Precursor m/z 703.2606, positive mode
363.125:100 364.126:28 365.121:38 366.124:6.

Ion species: [2M+Na]+. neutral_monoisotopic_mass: 340.1354. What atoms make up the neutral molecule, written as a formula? C17H22ClFN2O2. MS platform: Bruker timsTOF Pro 2. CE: 60 eV. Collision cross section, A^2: 260.7.
